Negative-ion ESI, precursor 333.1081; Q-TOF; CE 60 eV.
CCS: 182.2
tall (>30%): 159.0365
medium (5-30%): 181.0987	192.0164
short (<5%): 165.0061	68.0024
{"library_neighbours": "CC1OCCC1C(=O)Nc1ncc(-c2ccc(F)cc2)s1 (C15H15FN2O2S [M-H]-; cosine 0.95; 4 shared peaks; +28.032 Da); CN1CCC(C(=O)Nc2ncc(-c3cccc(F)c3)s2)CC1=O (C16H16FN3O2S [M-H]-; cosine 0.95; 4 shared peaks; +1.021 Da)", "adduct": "[M-H]-", "candidate_formulas": "C17H19FN2O2S (+0.7 ppm), C12H14F4N6O (-3.4 ppm), C18H20FO3P (+5.9 ppm); 74 CHNOPSFCl formulas within 10 ppm", "formula": "C17H19FN2O2S", "smiles": "O1CCC(CC)(C(=O)Nc2ncc(-c3cccc(F)c3)s2)CC1"}
